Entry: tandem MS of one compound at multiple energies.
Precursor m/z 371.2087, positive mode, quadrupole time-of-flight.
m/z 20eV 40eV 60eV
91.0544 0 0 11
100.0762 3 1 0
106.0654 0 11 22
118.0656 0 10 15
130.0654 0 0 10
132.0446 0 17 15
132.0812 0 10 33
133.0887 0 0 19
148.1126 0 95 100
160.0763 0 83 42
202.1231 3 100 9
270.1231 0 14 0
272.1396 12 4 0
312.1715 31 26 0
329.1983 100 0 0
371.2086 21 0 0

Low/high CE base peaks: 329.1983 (C18H25N4O2+) / 148.1126 (C10H14N+).
ADDUCT	[M+H]+
FORMULA	C20H26N4O3
SMILES	n1c(C(C)(C)NC(C)=O)noc1C1CC(=O)N(c2cccc(C(C)C)c2)C1
